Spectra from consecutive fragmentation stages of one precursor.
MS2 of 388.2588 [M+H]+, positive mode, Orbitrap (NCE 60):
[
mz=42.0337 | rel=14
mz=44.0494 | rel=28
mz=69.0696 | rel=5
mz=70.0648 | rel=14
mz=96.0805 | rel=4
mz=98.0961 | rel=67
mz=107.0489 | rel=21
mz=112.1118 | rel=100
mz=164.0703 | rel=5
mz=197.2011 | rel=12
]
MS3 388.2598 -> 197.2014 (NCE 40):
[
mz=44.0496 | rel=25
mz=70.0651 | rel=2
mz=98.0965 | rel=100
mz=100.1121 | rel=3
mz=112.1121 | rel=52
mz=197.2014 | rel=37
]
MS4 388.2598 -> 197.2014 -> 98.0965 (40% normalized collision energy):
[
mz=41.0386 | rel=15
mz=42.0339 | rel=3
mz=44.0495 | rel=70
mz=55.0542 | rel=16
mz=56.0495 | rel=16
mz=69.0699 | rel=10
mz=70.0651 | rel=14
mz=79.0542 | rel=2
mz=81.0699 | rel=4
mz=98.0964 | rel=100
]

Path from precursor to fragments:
C22H34N3O3+ -(C10H9NO3)-> C12H25N2+ -(C6H13N)-> C6H12N+
{"formula": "C22H33N3O3", "smiles": "CC1CCN(CC2CCCN(C(=O)CNC(=O)COc3ccccc3)C2)CC1"}
